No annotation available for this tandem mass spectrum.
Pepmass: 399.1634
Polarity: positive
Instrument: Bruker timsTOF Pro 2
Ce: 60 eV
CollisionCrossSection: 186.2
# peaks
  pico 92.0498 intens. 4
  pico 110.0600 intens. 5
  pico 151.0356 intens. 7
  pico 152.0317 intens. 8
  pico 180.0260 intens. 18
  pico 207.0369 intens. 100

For [M+H]+ the neutral molecule weighs 399.1634 - 1.0073 = 398.1561.
132 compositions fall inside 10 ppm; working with C21H20F2N4O2 (+1.7 ppm; RDBE 13).
Observed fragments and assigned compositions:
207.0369 C10H5F2N2O+, loss of C11H16N2O
110.0600 C6H8NO+, loss of C15H13F2N3O
92.0498 C6H6N+, loss of C15H15F2N3O2
Record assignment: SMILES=Cc1ccc(OC2CCN(C(=O)c3c[nH]nc3-c3c(F)cccc3F)CC2)nc1; formula=C21H20F2N4O2
